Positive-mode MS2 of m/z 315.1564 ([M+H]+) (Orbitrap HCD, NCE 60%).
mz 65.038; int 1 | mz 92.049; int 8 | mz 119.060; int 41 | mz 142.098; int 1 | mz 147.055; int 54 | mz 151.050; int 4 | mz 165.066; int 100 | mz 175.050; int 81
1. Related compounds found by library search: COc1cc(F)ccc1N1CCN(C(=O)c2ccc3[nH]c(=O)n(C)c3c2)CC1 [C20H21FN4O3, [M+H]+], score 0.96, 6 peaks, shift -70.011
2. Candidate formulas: C15H18N6O2 (0.0 ppm), C17H21F3O2 (-0.8 ppm), C12H27FN2O2S2 (-2.1 ppm), C13H28FO3PS (+3.3 ppm), C14H22F4O3 (-4.4 ppm); 20 CHNOPSFCl formulas within 5 ppm
3. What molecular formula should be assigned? C15H18N6O2
4. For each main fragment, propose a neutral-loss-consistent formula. 175.050 C9H7N2O2+; 147.055 C8H7N2O+; 119.060 C7H7N2+
5. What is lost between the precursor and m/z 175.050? C6H12N4
6. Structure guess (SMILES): n1c(C(C)C)n[nH]c1CNC(=O)c1ccc2[nH]c(=O)n(C)c2c1
